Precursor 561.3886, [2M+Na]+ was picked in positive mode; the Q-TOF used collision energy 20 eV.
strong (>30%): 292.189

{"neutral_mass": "269.1991", "formula": "C15H27NO3", "fragments": "292.189 C15H27NNaO3+"}
